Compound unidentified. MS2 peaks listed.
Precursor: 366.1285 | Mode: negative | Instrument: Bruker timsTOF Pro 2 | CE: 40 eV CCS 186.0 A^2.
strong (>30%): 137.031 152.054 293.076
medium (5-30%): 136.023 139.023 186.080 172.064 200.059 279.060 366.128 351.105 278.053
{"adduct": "[M-H]-", "neutral_mass": "367.1354", "fragments": "351.105 C19H17N3O2S-; 200.059 C11H8N2O2-; 186.080 C11H10N2O-; 172.064 C10H8N2O-; 152.054 C8H10NS-; 137.031 C7H7NS-; 136.023 C7H6NS-", "formula": "C20H21N3O2S", "groups": "amide, methoxy, thioether, benzene ring, imidazole", "name": "2-(3-methoxyphenyl)-N,5-dimethyl-N-[3-(methylsulfanyl)phenyl]-1H-imidazole-4-carboxamide", "smiles": "COc1cccc(-c2nc(C(=O)N(C)c3cccc(SC)c3)c(C)[nH]2)c1"}
